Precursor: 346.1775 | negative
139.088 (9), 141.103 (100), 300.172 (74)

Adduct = [M+HCOO]-
Formula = C17H23N3O2
Smiles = CC(=O)NC1CCCN(C(=O)NC2CC2c2ccccc2)C1
Instrument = Bruker timsTOF Pro 2
Collision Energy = stepped 20/40/60 eV
Ccs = 188.0
